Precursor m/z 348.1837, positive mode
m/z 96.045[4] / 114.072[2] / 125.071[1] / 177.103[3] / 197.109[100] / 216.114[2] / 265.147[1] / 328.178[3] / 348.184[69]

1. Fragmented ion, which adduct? [M+H]+
2. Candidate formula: C17H22FN5O2
3. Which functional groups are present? amide; tertiary amine; pyrrolidine
4. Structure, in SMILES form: Cc1cnc(C(=O)N(C)CC2CC(F)CN2Cc2cc(C)no2)cn1
5. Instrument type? Bruker timsTOF Pro 2
6. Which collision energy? 20 eV
7. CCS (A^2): 179.6
